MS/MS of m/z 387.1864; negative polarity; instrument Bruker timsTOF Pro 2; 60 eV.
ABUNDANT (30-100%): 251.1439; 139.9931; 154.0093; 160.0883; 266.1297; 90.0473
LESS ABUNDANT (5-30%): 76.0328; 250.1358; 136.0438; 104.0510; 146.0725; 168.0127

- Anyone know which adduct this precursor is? [M-H]-
- What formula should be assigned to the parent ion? C20H27N4O2S-
- Which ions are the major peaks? 250.1358 C16H16N3-, 160.0883 C9H10N3-, 136.0438 C4H10NO2S-, 90.0473 C7H6-, 76.0328 C6H4-
- Molecular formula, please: C20H28N4O2S
- how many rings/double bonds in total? 9
- Suggested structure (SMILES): Cc1nc2c(c(NCc3ccc(S(=O)(=O)N(C)C(C)C)cc3)n1)CCCC2
